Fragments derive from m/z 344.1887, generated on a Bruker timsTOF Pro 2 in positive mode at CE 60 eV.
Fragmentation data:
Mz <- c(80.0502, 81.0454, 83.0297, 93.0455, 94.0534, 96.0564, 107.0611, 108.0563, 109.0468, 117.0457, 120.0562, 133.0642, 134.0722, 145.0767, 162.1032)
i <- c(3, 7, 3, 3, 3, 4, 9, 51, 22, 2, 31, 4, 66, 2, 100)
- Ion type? [M+H]+
- Neutral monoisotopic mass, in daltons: 343.1808
- Neutral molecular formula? C18H22FN5O
- 2D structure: CN(C(=O)NCc1cccc(F)c1)C1CCCN(c2cccnn2)C1
- Name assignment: 1-[(3-fluorophenyl)methyl]-3-methyl-3-[1-(pyridazin-3-yl)piperidin-3-yl]urea
